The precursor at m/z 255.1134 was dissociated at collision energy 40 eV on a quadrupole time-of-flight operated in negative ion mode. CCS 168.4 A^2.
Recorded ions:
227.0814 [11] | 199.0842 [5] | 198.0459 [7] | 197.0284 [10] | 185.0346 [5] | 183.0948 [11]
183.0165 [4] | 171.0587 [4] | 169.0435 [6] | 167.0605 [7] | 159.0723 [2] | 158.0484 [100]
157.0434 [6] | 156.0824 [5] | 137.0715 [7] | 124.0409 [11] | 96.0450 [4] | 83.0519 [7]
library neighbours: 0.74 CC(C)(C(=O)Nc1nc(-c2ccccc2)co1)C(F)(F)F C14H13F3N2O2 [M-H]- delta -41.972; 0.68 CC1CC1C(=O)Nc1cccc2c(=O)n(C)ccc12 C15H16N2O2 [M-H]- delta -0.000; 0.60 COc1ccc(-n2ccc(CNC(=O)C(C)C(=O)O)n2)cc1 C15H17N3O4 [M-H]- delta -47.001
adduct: [M-H]-
formula: C15H16N2O2
groups: amide, benzene ring
smiles: CC1(C(=O)Nc2nc(-c3ccccc3)co2)CCC1
